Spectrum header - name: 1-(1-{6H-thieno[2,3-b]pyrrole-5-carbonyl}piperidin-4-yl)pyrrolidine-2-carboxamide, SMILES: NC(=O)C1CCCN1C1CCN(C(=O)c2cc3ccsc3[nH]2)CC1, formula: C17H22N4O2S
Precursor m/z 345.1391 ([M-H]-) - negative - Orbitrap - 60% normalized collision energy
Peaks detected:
41.9981=0.38
84.0449=0.03
113.0714=0.07
120.9985=0.06
122.0064=1.00
135.0142=0.06
147.0015=0.03
148.9935=0.05
165.0120=0.65
177.0119=0.12
178.0201=0.03
191.0279=0.07
196.1445=0.03
231.0589=0.51
233.0747=0.10
272.0852=0.05
274.1008=0.09
300.1164=0.11
302.1322=0.05
345.1386=0.03
